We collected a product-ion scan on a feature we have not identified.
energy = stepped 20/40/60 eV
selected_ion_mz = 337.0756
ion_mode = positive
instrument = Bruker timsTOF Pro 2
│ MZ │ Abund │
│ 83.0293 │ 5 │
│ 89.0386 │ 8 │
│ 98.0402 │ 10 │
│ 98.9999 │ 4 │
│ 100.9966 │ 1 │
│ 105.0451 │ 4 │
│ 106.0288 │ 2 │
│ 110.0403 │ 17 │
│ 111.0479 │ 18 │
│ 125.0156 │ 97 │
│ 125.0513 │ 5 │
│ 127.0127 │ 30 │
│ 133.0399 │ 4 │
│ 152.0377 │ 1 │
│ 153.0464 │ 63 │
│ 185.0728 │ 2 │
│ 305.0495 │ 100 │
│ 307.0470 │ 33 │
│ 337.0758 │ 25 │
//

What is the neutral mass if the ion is [M+H]+? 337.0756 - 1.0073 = 336.0683 Da.
10 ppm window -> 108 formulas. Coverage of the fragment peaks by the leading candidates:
C11H11F3N4O5 +0.5 ppm, 92%
C16H14ClFN2O3 +1.9 ppm, 92%
C9H16N6O4S2 +2.6 ppm, 92%
C12H7F3N8O -3.5 ppm, 92%
C16H14ClFN2O3 or C11H11F3N4O5? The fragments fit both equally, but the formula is C16H14ClFN2O3 (+1.9 ppm, RDBE 10).
Explained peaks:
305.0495 C15H11ClFN2O2+, loss of methanol (CH4O)
133.0399 C7H5N2O+, loss of C9H10ClFO2
125.0513 C6H6FN2+, loss of C10H9ClO3
125.0156 C7H6Cl+, loss of C9H9FN2O3; chlorobenzyl
111.0479 C6H6FN+, loss of C10H9ClNO3
110.0403 C6H5FN+, loss of C10H10ClNO3
105.0451 C6H5N2+, loss of C10H10ClFO3
89.0386 C7H5+, loss of C9H10ClFN2O3
Conclusion: methyl N-{5-[2-(4-chlorophenyl)acetamido]-2-fluorophenyl}carbamate, C16H14ClFN2O3, COC(=O)Nc1cc(NC(=O)Cc2ccc(Cl)cc2)ccc1F.
